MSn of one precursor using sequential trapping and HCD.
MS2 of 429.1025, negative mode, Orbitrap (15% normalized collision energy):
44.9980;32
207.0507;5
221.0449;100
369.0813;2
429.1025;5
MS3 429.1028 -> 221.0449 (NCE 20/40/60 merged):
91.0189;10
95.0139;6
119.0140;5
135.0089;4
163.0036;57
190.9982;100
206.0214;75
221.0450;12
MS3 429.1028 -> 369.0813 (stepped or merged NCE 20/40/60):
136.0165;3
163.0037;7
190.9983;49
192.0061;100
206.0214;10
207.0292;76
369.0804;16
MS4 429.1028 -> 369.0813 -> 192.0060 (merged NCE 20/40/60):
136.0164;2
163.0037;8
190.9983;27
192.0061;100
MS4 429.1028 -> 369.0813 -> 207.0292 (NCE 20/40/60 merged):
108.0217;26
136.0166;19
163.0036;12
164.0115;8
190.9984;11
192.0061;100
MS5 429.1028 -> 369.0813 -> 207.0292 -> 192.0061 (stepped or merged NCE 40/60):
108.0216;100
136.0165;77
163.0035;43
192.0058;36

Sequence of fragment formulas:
C18H21O12- -(C7H12O7)-> C11H9O5-
C18H21O12- -(C2H4O2)-> C16H17O10- -(C6H10O5)-> C10H7O5- -(CH3)-> C9H4O5-
Precursor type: [M+HCOO]-. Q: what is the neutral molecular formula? C17H20O10. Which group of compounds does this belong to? Coumarin glycosides. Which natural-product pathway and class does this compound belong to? Shikimates and Phenylpropanoids / Coumarins / Simple coumarins. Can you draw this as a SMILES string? COc1cc2ccc(=O)oc2c(OC2OC(CO)C(O)C(O)C2O)c1OC. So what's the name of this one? 6,7-dimethoxy-8-[(2S,3R,4S,5S,6R)-3,4,5-trihydroxy-6-(hydroxymethyl)oxan-2-yl]oxychromen-2-one. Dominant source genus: Salsola.
